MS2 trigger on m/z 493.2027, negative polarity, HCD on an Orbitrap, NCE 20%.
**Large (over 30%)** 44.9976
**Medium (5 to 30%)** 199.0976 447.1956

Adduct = [M+HCOO]-
Neutral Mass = 448.2045
Formula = C24H28N6OS
Fragments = 447.1956 C24H27N6OS-
Neutral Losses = CH2O2 (formic acid from the adduct) to 447.1956
Groups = amide; aniline nitrogen; thioether; benzene ring; pyridine; piperazine; imidazole
Smiles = C1CN(c2cc(-c3nccn3CC(=O)N3CCN(c4ccccc4)CC3)ccn2)CCS1
Name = 1-(4-PHENYLPIPERAZIN-1-YL)-2-{2-[2-(THIOMORPHOLIN-4-YL)PYRIDIN-4-YL]-1H-IMIDAZOL-1-YL}ETHAN-1-ONE
